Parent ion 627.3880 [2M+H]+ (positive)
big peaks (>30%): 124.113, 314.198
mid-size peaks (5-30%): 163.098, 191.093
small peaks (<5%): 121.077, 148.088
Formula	C17H23N5O
Fragments	314.198 C17H24N5O+; 163.098 C8H11N4+; 124.113 C8H14N+
Smiles	CN(C)c1ccc(-c2noc(C34CCCCC3NCC4)n2)nc1
Instrument	Bruker timsTOF Pro 2
Collision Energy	stepped 20/40/60 eV
Ccs	252.8
